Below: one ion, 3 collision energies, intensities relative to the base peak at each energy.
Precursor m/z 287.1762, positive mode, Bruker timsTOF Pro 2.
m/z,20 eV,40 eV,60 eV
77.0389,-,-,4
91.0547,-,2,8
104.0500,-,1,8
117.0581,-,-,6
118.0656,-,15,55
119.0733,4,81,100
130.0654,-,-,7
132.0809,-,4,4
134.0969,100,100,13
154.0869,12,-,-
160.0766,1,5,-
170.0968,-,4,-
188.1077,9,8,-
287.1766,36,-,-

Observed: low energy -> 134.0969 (C9H12N+) base peak; high energy -> 119.0733 (C8H9N+) base peak.
{"adduct": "[M+H]+", "fragments": "154.0869 C8H12NO2+; 134.0969 C9H12N+; 119.0733 C8H9N+; 118.0656 C8H8N+", "formula": "C17H22N2O2", "smiles": "C1(C)CC1NC(=O)C1CC(=O)N(c2ccccc2CC)C1"}
